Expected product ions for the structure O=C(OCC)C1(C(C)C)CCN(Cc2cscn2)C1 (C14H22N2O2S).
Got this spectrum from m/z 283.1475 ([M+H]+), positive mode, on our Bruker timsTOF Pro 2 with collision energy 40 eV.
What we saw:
large (over 30%): 98.007	96.082. medium (5 to 30%): 209.111	111.105	70.996	127.076	198.150	110.097.
